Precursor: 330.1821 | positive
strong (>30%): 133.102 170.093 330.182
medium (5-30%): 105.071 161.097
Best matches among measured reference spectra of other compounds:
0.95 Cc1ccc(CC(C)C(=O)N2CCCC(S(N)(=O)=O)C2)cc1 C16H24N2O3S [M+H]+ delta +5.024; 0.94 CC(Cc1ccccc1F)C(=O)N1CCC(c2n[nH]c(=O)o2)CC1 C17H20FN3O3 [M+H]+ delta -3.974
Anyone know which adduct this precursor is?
[M+H]+
What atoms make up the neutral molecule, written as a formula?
C18H23N3O3
Give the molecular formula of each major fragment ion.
170.093 C7H12N3O2+, 161.097 C11H13O+, 133.102 C10H13+, 105.071 C8H9+
Proposed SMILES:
Cc1ccccc1CC(C)C(=O)N1CCC(c2n[nH]c(=O)o2)CC1
Chemical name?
5-{1-[2-methyl-3-(2-methylphenyl)propanoyl]piperidin-4-yl}-2,3-dihydro-1,3,4-oxadiazol-2-one
Which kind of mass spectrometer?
Bruker timsTOF Pro 2
Collision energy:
20 eV
CCS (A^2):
177.8
